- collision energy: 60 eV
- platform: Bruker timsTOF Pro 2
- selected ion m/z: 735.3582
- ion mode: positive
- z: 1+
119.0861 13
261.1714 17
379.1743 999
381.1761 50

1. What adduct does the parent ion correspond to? [2M+Na]+
2. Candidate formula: C19H24N4O3
3. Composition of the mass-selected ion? C38H48N8NaO6+
4. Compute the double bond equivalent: 10
5. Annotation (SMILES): Cn1cc(Oc2ccccc2C(=O)NCC2CN(C3CC3)CCO2)cn1
